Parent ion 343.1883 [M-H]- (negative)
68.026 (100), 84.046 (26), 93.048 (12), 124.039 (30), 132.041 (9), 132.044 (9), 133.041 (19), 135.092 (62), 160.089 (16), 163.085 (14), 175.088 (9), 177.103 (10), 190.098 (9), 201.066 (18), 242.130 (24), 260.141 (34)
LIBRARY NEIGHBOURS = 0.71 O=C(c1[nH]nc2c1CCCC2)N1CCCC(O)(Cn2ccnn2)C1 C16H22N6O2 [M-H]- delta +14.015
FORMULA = C17H24N6O2
NAME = 1-{2-[(propan-2-yl)amino]pyridine-3-carbonyl}-3-[(1H-1,2,3-triazol-1-yl)methyl]piperidin-3-ol
SMILES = c1ccc(C(=O)N2CCCC(O)(Cn3ccnn3)C2)c(NC(C)C)n1
INSTRUMENT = Bruker timsTOF Pro 2
COLLISION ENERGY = 40 eV
CCS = 179.6
